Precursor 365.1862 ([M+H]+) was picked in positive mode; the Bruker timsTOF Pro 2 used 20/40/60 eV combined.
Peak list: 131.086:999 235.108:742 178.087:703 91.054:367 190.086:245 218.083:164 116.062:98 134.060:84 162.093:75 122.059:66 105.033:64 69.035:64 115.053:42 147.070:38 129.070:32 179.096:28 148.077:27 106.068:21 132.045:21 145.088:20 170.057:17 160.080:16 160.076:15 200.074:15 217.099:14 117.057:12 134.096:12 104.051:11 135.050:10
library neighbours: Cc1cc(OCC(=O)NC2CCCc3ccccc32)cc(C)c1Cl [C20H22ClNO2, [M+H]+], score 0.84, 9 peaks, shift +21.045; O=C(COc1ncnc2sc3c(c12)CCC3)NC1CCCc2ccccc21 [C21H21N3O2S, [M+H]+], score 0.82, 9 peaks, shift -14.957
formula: C22H24N2O3
precursor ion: C22H25N2O3+
fragments: 235.108 C12H15N2O3+; 190.086 C11H12NO2+; 178.087 C10H12NO2+; 131.086 C10H11+; 91.054 C7H7+
diagnostic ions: 91.054 = benzyl/tropylium
name: 2-[3-(2-oxopyrrolidin-1-yl)phenoxy]-N-(1,2,3,4-tetrahydronaphthalen-1-yl)acetamide
smiles: O=C(COc1cccc(N2CCCC2=O)c1)NC1CCCc2ccccc21
